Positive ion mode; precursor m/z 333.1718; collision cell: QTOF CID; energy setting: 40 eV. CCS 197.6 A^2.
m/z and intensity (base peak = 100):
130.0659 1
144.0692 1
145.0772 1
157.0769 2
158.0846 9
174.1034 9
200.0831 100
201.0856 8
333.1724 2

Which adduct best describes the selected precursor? [M+H]+
Molecular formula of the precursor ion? C20H21N4O+
Q: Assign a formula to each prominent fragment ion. 200.0831 C11H10N3O+, 174.1034 C10H12N3+, 158.0846 C10H10N2+
Loss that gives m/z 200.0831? C9H11N
Suggest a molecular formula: C20H20N4O
Substructures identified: urea, benzene ring, imidazole
Give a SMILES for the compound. C(=O)(NCc1ccc(-n2ccnc2)cc1)NC1Cc2ccccc2C1
